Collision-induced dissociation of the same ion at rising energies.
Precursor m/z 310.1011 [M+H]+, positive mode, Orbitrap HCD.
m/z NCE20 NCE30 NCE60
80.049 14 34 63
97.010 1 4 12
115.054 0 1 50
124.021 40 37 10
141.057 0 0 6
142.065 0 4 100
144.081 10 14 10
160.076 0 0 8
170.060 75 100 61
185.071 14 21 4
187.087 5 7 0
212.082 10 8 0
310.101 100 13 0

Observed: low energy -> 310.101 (C17H16N3OS+) base peak; high energy -> 142.065 (C10H8N+) base peak.
{"fragments": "185.071 C11H9N2O+; 170.060 C11H8NO+; 144.081 C10H10N+; 142.065 C10H8N+; 124.021 C6H6NS+; 97.010 C5H5S+", "formula": "C17H15N3OS", "smiles": "Cc1ccsc1C=NNC(=O)c1ccc(-n2cccc2)cc1"}
